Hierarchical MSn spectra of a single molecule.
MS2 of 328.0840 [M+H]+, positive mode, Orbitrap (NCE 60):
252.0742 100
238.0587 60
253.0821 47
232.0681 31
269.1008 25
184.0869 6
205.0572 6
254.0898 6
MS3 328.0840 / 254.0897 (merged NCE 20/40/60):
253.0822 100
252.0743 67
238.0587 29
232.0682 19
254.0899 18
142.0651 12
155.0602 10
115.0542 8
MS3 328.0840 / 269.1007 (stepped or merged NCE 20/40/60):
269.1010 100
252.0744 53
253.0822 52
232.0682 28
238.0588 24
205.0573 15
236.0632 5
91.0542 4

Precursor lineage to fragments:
C13H13F3N5S+, minus CH2N2S gives C12H11F3N3+
C13H13F3N5S+, minus CHNS gives C12H12F3N4+
{"formula": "C13H12F3N5S", "smiles": "c1c(C)cccc1-c1cc(C(F)(F)F)nc(NNC(N)=S)n1"}
